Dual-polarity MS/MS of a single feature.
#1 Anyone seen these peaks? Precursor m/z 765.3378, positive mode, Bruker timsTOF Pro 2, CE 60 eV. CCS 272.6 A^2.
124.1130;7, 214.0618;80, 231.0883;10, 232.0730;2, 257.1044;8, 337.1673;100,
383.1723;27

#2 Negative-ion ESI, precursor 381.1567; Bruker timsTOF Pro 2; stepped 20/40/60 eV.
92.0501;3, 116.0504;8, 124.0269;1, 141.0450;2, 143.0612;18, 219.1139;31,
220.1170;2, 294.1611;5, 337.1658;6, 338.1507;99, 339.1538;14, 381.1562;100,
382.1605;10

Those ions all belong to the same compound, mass 382.1653 from 765.3378 as [2M+H]+; 382.1640 from 381.1567 as [M-H]-.
Which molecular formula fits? C20H22N4O4. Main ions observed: from the [2M+H]+ precursor, 337.1673 C19H21N4O2+; 257.1044 C13H13N4O2+; 231.0883 C11H11N4O2+; 214.0618 C11H8N3O2+; 124.1130 C8H14N+. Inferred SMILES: NC(=O)c1cc(C(=O)N2C(C(=O)O)CC3CCCCC32)nn1-c1ccccc1.
